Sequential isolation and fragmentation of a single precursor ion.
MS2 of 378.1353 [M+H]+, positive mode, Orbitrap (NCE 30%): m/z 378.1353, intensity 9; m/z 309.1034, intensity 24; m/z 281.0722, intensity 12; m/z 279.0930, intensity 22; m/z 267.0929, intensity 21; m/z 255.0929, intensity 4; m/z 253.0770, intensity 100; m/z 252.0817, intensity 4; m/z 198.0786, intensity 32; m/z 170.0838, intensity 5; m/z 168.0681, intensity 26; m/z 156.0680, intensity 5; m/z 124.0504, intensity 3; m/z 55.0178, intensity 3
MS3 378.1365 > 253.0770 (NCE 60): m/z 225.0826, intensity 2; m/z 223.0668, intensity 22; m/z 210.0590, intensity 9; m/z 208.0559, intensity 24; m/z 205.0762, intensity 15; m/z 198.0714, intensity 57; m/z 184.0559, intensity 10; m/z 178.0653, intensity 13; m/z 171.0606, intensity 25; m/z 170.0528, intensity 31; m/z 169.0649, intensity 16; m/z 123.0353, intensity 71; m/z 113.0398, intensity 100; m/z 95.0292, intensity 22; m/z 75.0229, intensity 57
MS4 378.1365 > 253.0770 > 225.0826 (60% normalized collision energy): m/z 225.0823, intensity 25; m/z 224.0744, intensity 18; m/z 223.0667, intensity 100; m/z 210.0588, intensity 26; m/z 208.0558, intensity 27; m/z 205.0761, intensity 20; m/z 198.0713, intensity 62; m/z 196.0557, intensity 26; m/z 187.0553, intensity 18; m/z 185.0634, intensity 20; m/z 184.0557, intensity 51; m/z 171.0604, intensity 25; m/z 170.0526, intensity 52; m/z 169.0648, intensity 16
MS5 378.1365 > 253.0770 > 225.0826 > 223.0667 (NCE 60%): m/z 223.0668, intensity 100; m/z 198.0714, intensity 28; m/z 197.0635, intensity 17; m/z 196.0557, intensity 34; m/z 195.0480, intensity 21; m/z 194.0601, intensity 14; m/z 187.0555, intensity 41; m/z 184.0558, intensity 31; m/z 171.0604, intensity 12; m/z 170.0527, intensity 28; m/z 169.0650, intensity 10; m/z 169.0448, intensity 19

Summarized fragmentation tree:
C20H17FN5O2+ -(C5H7N3O)-> C15H10FN2O+ -(CO)-> C14H10FN2+ -(H2)-> C14H8FN2+
Formula: C20H16FN5O2
Give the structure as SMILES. c1cc(F)ccc1Oc1ccc(NC(=O)CCn2ccnn2)c2cnccc12
Known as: N-[5-(4-fluorophenoxy)isoquinolin-8-yl]-3-(1H-1,2,3-triazol-1-yl)propanamide
